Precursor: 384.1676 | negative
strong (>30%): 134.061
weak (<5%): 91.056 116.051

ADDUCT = [M+HCOO]-
FORMULA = C18H21N5O2
FRAGMENTS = 134.061 C8H8NO-, 116.051 C8H6N-
RDBE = 11
SMILES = NC(=O)c1ccc(CC(=O)NCc2nnc(C3CC3)n2C2CC2)cc1
NAME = 4-({[(4,5-dicyclopropyl-4H-1,2,4-triazol-3-yl)methyl]carbamoyl}methyl)benzamide
INSTRUMENT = Bruker timsTOF Pro 2
COLLISION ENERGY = 40 eV
CCS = 187.3
